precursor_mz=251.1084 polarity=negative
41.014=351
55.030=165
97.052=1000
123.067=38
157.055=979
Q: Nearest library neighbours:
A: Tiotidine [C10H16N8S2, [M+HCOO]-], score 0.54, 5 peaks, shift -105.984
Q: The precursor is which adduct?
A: [M-H]-
Q: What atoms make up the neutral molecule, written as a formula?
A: C10H16N6S
Q: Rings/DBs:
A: 6
Q: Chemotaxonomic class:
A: Azoles / Imidazoles
Q: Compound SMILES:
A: CN=C(NC#N)NCCSCc1nc[nH]c1C
Q: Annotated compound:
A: cimetidine
Q: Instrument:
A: Orbitrap ID-X
Q: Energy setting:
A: NCE 15/20/60 merged
